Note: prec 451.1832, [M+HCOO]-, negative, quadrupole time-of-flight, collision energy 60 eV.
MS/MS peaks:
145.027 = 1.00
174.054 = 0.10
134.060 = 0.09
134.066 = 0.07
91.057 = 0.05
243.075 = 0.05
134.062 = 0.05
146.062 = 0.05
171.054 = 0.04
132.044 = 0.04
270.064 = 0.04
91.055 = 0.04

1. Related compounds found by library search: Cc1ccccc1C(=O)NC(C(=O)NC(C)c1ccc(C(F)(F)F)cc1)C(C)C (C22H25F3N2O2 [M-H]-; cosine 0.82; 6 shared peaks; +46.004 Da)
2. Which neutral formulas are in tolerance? C15H30F4N4S2 (+0.5 ppm), C18H34Cl2F2O3 (-0.8 ppm), C22H25F3N2O2 (-4.5 ppm), C19H31FO6S (+6.1 ppm); 124 CHNOPSFCl formulas within 10 ppm
3. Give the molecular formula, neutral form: C22H25F3N2O2
4. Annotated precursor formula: C23H26F3N2O4-
5. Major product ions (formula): 174.054 C8H7F3N-, 145.027 C7H4F3-, 134.060 C8H8NO-
6. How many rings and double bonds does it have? 10
7. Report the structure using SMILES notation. Cc1ccccc1C(=O)NC(C(=O)NC(C)c1cccc(C(F)(F)F)c1)C(C)C
